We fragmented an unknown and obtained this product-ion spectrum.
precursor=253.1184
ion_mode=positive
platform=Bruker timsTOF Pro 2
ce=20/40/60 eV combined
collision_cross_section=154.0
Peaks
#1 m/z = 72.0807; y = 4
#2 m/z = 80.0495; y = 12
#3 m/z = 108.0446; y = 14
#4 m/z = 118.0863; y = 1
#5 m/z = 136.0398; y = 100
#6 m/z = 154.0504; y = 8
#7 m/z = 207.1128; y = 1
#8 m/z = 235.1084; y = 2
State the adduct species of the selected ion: [M+H]+
Neutral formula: C12H16N2O4
Candidate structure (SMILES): CCCN(CC(=O)O)C(=O)c1ccc(C)[nH]c1=O
